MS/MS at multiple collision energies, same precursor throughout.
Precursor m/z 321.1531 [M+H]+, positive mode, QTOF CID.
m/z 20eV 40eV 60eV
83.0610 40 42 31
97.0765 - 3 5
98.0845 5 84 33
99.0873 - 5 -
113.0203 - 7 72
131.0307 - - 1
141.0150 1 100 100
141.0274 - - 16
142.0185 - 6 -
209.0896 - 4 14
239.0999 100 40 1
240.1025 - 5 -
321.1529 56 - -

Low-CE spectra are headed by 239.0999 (C12H13F2N2O+); high-CE spectra are headed by 141.0150 (C7H3F2O+).
Fragments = 239.0999 C12H13F2N2O+; 209.0896 C11H11F2N2+; 141.0150 C7H3F2O+; 113.0203 C6H3F2+; 98.0845 C5H10N2+; 83.0610 C4H7N2+
Formula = C16H18F2N4O
Smiles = CN1CCN(C(=O)c2ccc(F)c(F)c2)CC1c1nccn1C
